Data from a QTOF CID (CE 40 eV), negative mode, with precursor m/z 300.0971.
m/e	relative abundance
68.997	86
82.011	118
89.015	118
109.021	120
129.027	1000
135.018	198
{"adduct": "[M-H]-", "neutral_mass": "301.1038", "formula": "C13H14F3N3O2", "fragments": "135.018 C4H2F3N2-, 129.027 C5H3F2N2-, 109.021 C5H2FN2-, 89.015 C5HN2-, 68.997 CF3-", "rdbe": "7", "smiles": "O=C(Cn1ccc(C(F)(F)F)n1)NC(C)c1ccc(C)o1"}
